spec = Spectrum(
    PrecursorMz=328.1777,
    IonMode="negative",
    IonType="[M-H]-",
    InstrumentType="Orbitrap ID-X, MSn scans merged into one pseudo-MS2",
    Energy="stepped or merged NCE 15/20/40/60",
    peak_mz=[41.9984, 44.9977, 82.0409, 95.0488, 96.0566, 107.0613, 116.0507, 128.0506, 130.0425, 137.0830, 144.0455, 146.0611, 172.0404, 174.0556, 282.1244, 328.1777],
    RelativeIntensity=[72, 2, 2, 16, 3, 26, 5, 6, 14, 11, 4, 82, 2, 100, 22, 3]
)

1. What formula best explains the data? C17H23N5O2
2. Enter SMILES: Cc1nc2n(n1)CCN(C(=O)NCc1ccc(C(C)(C)O)cc1)C2
